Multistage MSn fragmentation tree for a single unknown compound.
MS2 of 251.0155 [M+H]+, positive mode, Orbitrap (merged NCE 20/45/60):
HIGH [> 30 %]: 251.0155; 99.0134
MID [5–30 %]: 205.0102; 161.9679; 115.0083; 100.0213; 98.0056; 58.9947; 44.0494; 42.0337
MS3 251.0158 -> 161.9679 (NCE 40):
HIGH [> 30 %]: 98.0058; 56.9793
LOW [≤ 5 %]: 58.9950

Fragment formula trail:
C7H11N2O4S2+ -(C3H7NO2)-> C4H4NO2S2+
FORMULA	C7H10N2O4S2
SMILES	Cc1ncc(S(=O)(=O)N(C)CC(=O)O)s1
